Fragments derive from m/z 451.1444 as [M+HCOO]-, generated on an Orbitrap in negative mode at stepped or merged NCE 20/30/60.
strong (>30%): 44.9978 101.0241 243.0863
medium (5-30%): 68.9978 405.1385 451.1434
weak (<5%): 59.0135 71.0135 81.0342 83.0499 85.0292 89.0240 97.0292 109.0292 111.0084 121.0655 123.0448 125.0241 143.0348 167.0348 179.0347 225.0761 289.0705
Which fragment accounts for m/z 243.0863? C11H15O6-. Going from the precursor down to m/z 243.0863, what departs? C7H12O7. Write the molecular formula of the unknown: C17H26O11. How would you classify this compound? Prenol lipids / Terpene glycosides. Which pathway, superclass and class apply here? Terpenoids / Monoterpenoids / Iridoids monoterpenoids. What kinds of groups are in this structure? ester; alcohol; methoxy; glycoside. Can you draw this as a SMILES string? OC1C(CO)OC(OC2OC=C(C(=O)OC)C3C(O)CC(C)(O)C23)C(O)C1O. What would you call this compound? Shanzhiside methyl ester.
